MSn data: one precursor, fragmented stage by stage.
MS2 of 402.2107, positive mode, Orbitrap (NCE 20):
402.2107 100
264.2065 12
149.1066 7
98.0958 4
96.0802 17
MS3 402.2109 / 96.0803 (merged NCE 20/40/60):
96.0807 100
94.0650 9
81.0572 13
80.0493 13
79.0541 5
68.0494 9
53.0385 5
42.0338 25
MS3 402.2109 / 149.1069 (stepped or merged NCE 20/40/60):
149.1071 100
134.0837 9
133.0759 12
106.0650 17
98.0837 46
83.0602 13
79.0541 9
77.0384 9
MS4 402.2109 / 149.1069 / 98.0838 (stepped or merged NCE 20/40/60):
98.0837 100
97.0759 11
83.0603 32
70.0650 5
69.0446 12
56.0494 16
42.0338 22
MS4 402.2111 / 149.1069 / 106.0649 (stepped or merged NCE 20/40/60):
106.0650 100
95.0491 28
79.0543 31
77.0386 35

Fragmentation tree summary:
C18H27F3N5O2+, minus C12H17F3N4O2 gives C6H10N+
C18H27F3N5O2+, minus C9H14F3N3O2 gives C9H13N2+, minus C4H3 gives C5H10N2+
C18H27F3N5O2+, minus C9H14F3N3O2 gives C9H13N2+, minus C2H5N gives C7H8N+
Which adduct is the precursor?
[M+H]+
Predicted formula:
C18H26F3N5O2
Structure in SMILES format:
FC(F)(F)c1nnc(CN2CCC(OCC#CCN3CCN(C)CC3)CC2)o1
